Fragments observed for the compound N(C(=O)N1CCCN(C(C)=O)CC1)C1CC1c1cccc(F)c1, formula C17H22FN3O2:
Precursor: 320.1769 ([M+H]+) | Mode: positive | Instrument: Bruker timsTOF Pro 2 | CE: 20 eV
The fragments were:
FAINT (0-5%): [101.1076; 135.0605; 186.1254; 187.1090]
MODERATE (5-30%): [100.0764; 320.1779]
INTENSE (30-100%): [127.0873; 143.1186; 169.0982]
CCS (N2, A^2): 174.3
